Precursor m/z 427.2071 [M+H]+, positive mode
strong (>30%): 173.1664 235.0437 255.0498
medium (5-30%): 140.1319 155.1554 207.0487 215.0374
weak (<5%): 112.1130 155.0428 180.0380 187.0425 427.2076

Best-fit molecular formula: C19H25F3N6O2. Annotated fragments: 255.0498 C10H6F3N4O+, 173.1664 C9H21N2O+, 155.1554 C9H19N2+, 140.1319 C8H16N2+, 112.1130 C7H14N+. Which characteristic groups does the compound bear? alcohol; tertiary amine; urea; pyridine; piperazine; pyrazole; trifluoromethyl. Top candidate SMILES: CC1CN(CC(C)(C)O)CCN1C(=O)Nc1ccn(-c2ncccc2C(F)(F)F)n1. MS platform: Bruker timsTOF Pro 2. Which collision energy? 20/40/60 eV combined. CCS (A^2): 195.1.
